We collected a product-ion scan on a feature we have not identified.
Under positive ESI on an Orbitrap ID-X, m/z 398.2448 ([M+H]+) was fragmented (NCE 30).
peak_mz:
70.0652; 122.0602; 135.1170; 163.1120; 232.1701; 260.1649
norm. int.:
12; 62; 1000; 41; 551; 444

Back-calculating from [M+H]+, 398.2448 - 1.0073 yields a neutral mass of 397.2375 Da.
Accurate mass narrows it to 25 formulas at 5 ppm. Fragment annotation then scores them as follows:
C20H32FN3O4 -0.4 ppm, 100%
C21H36NO4P -1.7 ppm, 100%
C23H31N3O3 +2.5 ppm, 100%
C18H32ClN7O +4.6 ppm, 100%
Fragment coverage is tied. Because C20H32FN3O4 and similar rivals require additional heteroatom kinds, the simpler C23H31N3O3 is chosen (+2.5 ppm; RDBE 10).
Annotated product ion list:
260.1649 C16H22NO2+, loss of C7H10N2O
232.1701 C15H22NO+, loss of C8H10N2O2
163.1120 C11H15O+, loss of C12H17N3O2
135.1170 C10H15+, loss of C13H17N3O3
122.0602 C7H8NO+, loss of C16H24N2O2
Structure: C1CCC(C(=O)NCc2ccc(OC)nc2)N1C(=O)C12CC3CC(CC(C3)C1)C2 (C23H31N3O3).
